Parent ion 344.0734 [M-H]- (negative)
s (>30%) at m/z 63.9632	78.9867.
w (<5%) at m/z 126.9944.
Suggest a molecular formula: C15H20ClNO4S
What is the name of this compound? N-(8-chloro-2,3,4,5-tetrahydro-1-benzoxepin-5-yl)-3-methanesulfonyl-2-methylpropanamide
In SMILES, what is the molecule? O=S(C)(=O)CC(C)C(=O)NC1CCCOc2cc(Cl)ccc21
Which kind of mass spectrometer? Bruker timsTOF Pro 2
Which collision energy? 60 eV
Collision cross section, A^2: 177.3
